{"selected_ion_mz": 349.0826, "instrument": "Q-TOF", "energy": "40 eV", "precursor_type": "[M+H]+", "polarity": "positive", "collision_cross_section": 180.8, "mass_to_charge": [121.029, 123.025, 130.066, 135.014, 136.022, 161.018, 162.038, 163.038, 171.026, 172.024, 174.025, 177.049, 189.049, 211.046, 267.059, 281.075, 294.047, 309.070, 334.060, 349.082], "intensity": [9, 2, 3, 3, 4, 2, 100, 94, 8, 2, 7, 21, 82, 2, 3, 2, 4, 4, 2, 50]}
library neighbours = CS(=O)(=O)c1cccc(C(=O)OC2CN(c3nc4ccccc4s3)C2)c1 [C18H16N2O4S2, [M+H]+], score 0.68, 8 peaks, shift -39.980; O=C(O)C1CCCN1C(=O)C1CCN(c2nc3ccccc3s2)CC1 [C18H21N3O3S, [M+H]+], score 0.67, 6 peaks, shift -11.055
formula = C17H14F2N2O2S
fragments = 309.070 C17H13N2O2S+, 294.047 C16H10N2O2S+, 174.025 C9H6N2S+, 135.014 C7H5NS+, 121.029 C7H5O2+
rdbe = 11
smiles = CC(NC(=O)c1ccccc1OC(F)F)c1ccc2ncsc2c1
name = N-[1-(1,3-benzothiazol-6-yl)ethyl]-2-(difluoromethoxy)benzamide
